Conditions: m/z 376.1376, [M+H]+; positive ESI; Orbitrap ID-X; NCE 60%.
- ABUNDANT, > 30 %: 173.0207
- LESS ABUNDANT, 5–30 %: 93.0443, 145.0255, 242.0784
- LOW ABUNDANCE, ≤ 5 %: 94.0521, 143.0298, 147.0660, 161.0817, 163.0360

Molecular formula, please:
C18H16F3N5O
So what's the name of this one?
1-{[1,2,4]TRIAZOLO[4,3-A]PYRIDIN-3-YL}-4-[4-(TRIFLUOROMETHYL)BENZOYL]PIPERAZINE
Structure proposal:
C1CN(C(=O)c2ccc(C(F)(F)F)cc2)CCN1c1nnc2ccccn12
